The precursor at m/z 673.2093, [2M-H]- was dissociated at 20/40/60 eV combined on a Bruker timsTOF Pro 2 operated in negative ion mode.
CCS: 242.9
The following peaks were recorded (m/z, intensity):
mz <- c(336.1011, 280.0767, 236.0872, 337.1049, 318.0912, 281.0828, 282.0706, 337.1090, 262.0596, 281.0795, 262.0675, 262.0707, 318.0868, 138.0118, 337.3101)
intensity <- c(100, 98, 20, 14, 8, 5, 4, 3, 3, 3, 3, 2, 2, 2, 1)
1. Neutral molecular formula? C17H20ClNO4
2. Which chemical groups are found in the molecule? carboxylic acid; amide; alcohol; benzene ring; pyrrolidine; aryl chloride
3. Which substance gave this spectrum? rac-2-(1-{2-[(2R,3R)-2-(4-chlorophenyl)-3-hydroxypyrrolidin-1-yl]-2-oxoethyl}cyclopropyl)acetic acid
4. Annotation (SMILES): O=C(O)CC1(CC(=O)N2CCC(O)C2c2ccc(Cl)cc2)CC1
